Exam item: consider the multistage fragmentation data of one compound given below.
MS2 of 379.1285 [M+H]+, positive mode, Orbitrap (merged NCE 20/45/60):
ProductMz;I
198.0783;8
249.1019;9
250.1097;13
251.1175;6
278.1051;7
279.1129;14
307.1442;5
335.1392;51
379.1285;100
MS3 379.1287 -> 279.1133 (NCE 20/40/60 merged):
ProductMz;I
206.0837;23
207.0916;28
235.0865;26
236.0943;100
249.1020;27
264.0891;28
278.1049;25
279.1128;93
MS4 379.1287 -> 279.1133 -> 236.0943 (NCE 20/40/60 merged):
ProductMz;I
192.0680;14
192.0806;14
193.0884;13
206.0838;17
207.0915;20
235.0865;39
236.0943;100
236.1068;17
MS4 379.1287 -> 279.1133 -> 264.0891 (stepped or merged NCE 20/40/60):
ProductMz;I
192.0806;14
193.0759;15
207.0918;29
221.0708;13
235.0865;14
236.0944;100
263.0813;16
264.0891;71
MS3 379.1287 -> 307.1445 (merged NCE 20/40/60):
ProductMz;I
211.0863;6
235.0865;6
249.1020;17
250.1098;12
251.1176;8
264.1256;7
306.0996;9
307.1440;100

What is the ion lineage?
C21H19N2O5+ -(C4H4O3)-> C17H15N2O2+ -(C2H3O)-> C15H12N2O+
C21H19N2O5+ -(C4H4O3)-> C17H15N2O2+ -(CH3)-> C16H12N2O2+
C21H19N2O5+ -(C2O3)-> C19H19N2O2+
1. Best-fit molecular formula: C21H18N2O5
2. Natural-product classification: Alkaloids / Tryptophan alkaloids / Pyrroloquinoline alkaloids
3. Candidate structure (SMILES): c12cc3cc(OC)ccc3nc1-c1cc3c(c(=O)n1C2)COC(=O)C3(O)CC
4. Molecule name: 10-Methoxycamptothecin
5. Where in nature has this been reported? Nicotiana tabacum, Camptotheca acuminata
